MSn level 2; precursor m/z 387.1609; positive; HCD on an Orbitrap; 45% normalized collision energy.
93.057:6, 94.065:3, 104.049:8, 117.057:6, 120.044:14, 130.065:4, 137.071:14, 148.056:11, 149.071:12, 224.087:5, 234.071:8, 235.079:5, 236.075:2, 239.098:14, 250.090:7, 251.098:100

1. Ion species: [M+H]+
2. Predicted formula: C23H19FN4O
3. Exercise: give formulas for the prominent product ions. 251.098 C16H12FN2+, 239.098 C15H12FN2+, 149.071 C8H9N2O+, 137.071 C7H9N2O+, 120.044 C7H6NO+
4. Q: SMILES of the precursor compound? O=C(Cc1cccnc1)NCc1cn(-c2ccccc2)nc1-c1ccc(F)cc1
